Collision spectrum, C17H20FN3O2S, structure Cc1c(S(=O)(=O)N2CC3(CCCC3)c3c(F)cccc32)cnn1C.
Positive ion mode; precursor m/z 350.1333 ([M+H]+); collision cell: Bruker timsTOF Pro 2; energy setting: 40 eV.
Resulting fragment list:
[148.0567, 1.000]
[96.0690, 0.678]
[161.0386, 0.188]
[191.1108, 0.113]
[95.0609, 0.100]
[190.1036, 0.094]
[350.1343, 0.037]
[162.0716, 0.028]
[113.0719, 0.028]
